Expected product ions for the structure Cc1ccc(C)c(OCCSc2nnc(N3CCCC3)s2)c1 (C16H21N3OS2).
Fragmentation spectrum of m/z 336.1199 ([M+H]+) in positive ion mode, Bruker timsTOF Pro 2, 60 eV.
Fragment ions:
MID-SIZE PEAKS (5-30%): m/z 79.0541 [C6H7+]; 91.0544 [C7H7+]; 97.0762
BIG PEAKS (above 30% of base peak): m/z 70.0651 [C4H8N+]; 71.9904; 77.0385 [C6H5+]; 105.0702 [C8H9+]; 114.0374
